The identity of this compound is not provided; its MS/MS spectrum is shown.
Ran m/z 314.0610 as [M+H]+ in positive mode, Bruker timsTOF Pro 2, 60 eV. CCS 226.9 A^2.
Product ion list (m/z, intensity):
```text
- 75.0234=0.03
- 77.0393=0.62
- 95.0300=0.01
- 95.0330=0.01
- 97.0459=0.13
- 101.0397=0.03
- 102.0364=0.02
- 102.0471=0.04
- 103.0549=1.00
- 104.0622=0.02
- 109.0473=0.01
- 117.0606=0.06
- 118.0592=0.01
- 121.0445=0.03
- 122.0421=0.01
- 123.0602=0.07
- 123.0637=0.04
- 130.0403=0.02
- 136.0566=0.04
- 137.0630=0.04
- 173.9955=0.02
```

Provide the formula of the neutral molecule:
C12H12FN3O4S
Molecular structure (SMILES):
c1cccc(CCNS(=O)(=O)c2[nH]ncc2C(=O)O)c1F
Exam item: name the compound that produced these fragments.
5-{[2-(2-fluorophenyl)ethyl]sulfamoyl}-1H-pyrazole-4-carboxylic acid
